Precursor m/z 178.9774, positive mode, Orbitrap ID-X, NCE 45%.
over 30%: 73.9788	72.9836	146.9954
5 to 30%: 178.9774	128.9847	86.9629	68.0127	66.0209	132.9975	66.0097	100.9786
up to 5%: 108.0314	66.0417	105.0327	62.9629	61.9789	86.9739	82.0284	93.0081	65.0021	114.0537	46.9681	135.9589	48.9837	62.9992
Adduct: [M+H]+
Formula: C5H4Cl2N2O
Smiles: COc1cc(Cl)nnc1Cl
Name: 3,6-dichloro-4-methoxypyridazine
